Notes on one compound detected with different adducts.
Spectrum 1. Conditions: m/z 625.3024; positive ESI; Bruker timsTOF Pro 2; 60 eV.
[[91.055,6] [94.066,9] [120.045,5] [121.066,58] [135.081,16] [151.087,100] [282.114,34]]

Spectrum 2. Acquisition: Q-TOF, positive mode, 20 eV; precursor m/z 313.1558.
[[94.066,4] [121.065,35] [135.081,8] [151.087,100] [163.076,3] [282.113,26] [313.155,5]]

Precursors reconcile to 312.1476 from 625.3024 as [2M+H]+; 312.1485 from 313.1558 as [M+H]+.
Which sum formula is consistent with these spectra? C18H20N2O3
Which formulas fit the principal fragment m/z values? from the [M+H]+ precursor, 282.113 C17H16NO3+; 151.087 C8H11N2O+; 135.081 C9H11O+; 121.065 C8H9O+; 94.066 C6H8N+
Please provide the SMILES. c1(NC(=O)CCc2ccccc2OC)cccc(C(=O)NC)c1
